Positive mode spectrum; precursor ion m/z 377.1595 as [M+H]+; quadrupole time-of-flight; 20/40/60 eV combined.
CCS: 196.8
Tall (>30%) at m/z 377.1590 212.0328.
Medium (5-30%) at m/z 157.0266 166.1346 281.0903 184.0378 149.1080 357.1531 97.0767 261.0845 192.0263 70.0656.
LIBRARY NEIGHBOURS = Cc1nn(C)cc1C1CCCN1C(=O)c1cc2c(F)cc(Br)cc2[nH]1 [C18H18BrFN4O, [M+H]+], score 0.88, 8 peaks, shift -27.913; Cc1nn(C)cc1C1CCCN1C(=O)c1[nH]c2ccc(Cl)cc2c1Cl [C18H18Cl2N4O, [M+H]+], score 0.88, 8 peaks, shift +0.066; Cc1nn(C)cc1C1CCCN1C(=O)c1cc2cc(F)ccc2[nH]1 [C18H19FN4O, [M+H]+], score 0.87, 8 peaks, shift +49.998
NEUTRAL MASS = 376.1511
FORMULA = C19H19F3N4O
GROUPS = amide, benzene ring, indole, pyrrolidine, pyrazole, trifluoromethyl
SMILES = C(=O)(c1cc2ccc(C(F)(F)F)cc2[nH]1)N1CCCC1c1cn(C)nc1C
